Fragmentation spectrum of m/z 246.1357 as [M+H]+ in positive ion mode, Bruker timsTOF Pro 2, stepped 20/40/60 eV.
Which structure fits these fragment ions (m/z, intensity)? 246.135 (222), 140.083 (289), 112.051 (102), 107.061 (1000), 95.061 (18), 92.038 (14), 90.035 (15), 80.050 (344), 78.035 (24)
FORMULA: C12H15N5O
SMILES: CCOc1cc(NCc2cccnc2N)ncn1
